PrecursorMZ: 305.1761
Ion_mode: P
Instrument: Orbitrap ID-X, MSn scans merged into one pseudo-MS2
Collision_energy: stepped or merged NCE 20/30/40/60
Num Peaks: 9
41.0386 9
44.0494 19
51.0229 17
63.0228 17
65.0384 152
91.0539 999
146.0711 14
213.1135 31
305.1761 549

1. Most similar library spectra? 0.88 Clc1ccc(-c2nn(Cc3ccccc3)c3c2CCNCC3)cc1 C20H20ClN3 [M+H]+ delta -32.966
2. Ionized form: [M+H]+
3. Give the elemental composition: C19H20N4
4. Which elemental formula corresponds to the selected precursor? C19H21N4+
5. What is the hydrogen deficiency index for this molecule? 12
6. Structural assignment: N#Cc1ccc(N2CC3CN(Cc4ccccc4)CC3C2)nc1
